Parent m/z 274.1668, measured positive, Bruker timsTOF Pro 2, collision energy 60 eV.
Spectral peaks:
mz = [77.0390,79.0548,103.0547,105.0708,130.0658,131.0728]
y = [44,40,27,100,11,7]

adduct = [M+H]+
neutral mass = 273.1590
precursor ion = C14H20N5O+
fragments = 105.0708 C8H9+, 79.0548 C6H7+, 77.0390 C6H5+
diagnostic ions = 77.0390 = phenyl
formula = C14H19N5O
rdbe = 8
groups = amide; benzene ring
smiles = Cc1ccc(Cc2nnn(CC(=O)NC(C)C)n2)cc1
